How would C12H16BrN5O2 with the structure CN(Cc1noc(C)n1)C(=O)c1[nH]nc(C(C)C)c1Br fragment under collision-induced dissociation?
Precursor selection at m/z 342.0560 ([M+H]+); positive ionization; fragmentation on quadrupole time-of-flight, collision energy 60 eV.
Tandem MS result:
LARGE: 171.963	199.958	214.982. MEDIUM: 77.040	79.055	93.045	143.932	144.940	144.952. SMALL: 116.935	117.929	130.913	172.934.
CCS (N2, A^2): 168.2
